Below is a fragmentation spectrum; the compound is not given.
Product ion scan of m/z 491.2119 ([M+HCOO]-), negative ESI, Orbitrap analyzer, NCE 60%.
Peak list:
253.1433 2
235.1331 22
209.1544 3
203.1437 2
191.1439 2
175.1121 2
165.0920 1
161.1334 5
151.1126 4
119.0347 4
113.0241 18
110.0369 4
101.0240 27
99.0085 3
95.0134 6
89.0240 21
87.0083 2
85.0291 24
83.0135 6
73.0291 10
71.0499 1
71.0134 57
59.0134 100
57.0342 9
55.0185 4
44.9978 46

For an [M+HCOO]- ion, the uncharged species has mass 491.2119 - 44.9982 = 446.2137 Da.
My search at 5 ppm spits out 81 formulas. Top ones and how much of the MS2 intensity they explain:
C18H26N10O4 -0.3 ppm, 100%
C25H34O5S +2.2 ppm, 100%
C21H34O10 -3.4 ppm, 100%
Tie-break: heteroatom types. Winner C21H34O10 (-3.4 ppm, RDBE 5); runner-up C18H26N10O4 needs more element kinds.
The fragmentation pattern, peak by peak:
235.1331 C14H19O3-, loss of C8H16O9
113.0241 C5H5O3-, loss of C17H30O9; hexuronic-acid or hexose ring fragment
101.0240 C4H5O3-, loss of C18H30O9
89.0240 C3H5O3-, loss of C19H30O9
85.0291 C4H5O2-, loss of C18H30O10
73.0291 C3H5O2-, loss of C19H30O10
71.0134 C3H3O2-, loss of C19H32O10
59.0134 C2H3O2-, loss of C20H32O10; acetate or sugar cross-ring ion
44.9978 CHO2-, loss of C21H34O10
Fragment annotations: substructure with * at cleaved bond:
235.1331 *C(C)(C)C1CCC2(*)OC(=O)CC2C(C(C)=O)C1
113.0241 *C1CC(=O)OC1(*)CO
101.0240 *C(O)C(O)C(*)CO
73.0291 *C(O)C(*)CO
We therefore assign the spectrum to CC(=O)C1CC(C(C)(C)OC2OC(CO)C(O)C(O)C2O)CCC2(CO)OC(=O)CC12, a compound of formula C21H34O10.
Assign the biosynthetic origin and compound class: Terpenoids > Sesquiterpenoids > Guaiane sesquiterpenoids
